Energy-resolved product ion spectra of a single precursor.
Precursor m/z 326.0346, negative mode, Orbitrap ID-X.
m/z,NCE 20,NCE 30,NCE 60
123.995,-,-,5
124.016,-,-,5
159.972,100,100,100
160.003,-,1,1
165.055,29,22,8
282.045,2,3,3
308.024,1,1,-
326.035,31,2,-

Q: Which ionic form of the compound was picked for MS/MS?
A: [M-H]-
Q: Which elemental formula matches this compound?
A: C15H15Cl2NO3
Q: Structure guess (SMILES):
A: O=C(O)C1C2CCC(C2)C1C(=O)Nc1ccc(Cl)c(Cl)c1
